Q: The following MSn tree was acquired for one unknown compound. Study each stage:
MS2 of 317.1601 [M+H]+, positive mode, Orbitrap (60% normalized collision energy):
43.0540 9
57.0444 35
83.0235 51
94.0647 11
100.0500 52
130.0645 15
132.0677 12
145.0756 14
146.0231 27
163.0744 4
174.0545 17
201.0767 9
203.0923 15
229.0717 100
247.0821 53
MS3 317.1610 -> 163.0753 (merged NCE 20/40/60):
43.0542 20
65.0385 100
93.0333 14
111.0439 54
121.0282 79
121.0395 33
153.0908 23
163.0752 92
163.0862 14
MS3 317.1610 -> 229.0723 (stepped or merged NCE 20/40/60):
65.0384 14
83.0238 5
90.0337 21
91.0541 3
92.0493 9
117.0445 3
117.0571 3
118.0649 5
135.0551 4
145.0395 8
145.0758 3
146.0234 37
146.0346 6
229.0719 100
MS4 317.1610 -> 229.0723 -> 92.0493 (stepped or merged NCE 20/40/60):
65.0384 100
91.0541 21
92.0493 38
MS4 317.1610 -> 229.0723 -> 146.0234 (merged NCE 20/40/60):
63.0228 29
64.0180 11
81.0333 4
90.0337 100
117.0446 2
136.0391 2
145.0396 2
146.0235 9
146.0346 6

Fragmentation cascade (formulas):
C16H21N4O3+ -(C6H10N4O)-> C10H11O2+
C16H21N4O3+ -(C5H12O)-> C11H9N4O2+ -(C5H3N3O2)-> C6H6N+
C16H21N4O3+ -(C5H12O)-> C11H9N4O2+ -(C3H5N3)-> C8H4NO2+
{"formula": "C16H20N4O3", "smiles": "CCCCCOC(=O)c1ccc(Nc2nc(=O)[nH]nc2C)cc1"}
